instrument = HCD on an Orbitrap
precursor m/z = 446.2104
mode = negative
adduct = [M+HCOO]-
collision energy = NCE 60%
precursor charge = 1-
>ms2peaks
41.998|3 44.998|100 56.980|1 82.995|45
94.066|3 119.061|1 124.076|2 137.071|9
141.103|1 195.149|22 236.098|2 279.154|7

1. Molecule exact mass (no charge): 401.2137
2. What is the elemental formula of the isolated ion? C23H32N3O4S-
3. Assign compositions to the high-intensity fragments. 279.154 C15H23N2OS-, 195.149 C11H19N2O-, 137.071 C7H9N2O-, 94.066 C6H8N-, 82.995 C4H3S-
4. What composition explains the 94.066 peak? C6H8N-
5. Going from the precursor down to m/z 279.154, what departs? C8H9NO3
6. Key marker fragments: 41.998 = cyanate
7. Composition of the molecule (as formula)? C22H31N3O2S
8. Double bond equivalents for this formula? 9
9. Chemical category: Organoheterocyclic compounds > Piperidines > N-acylpiperidines
10. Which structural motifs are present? amide; piperidine; thiophene
11. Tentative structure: Cc1cc(C)c(C(=O)N2CCC(CC(=O)NC(c3cccs3)C(C)C)CC2)[nH]1
12. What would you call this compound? 2-[1-(3,5-DIMETHYL-1H-PYRROLE-2-CARBONYL)PIPERIDIN-4-YL]-N-[2-METHYL-1-(THIOPHEN-2-YL)PROPYL]ACETAMIDE
